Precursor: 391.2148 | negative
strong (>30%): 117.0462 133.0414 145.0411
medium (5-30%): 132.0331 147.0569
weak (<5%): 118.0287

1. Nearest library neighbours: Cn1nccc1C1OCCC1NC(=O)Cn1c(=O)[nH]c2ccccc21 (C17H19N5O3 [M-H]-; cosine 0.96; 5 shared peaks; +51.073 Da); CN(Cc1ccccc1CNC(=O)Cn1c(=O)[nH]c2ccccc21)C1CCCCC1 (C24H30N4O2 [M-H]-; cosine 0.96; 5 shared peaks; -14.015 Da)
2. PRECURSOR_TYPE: [M-H]-
3. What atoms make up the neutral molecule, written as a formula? C23H28N4O2
4. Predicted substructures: amide; tertiary amine; benzene ring; piperidine; imidazole
5. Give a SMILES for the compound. CC1CCCN(Cc2ccccc2CNC(=O)Cn2c(=O)[nH]c3ccccc32)C1
6. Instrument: Bruker timsTOF Pro 2
7. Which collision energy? 60 eV
8. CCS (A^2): 193.7
